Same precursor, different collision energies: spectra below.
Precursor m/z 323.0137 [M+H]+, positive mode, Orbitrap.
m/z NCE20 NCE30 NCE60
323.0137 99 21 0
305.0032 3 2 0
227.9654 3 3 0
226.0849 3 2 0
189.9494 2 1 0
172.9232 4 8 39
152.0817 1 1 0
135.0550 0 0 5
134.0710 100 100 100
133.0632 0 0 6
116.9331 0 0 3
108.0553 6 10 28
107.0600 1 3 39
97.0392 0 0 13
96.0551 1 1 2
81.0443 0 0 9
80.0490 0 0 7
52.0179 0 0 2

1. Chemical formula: C12H11BrN4O2
2. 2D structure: O=C(NC1CN(c2cnccn2)C1)c1ccc(Br)o1
